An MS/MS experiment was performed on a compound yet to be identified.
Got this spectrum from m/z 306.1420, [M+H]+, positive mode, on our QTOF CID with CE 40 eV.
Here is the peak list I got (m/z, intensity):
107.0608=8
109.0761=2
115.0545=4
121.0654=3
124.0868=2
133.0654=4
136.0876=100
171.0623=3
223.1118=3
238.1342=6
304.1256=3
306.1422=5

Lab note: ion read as [M+H]+, so M = 306.1420 - 1.0073 = 305.1347 Da.
formula_candidates=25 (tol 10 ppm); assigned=C16H17F2N3O; error=+2.5 ppm; rdbe=9
Peak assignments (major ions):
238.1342 C15H16N3+, loss of CH2F2O
171.0623 C9H9F2O+, loss of C7H9N3
133.0654 C9H9O+, loss of C7H9F2N3
115.0545 C9H7+, loss of C7H11F2N3O
107.0608 C6H7N2+, loss of C10H11F2NO
These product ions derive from Cc1cc(C)nc(N2CCc3ccc(OC(F)F)cc3C2)n1, molecular formula C16H17F2N3O.
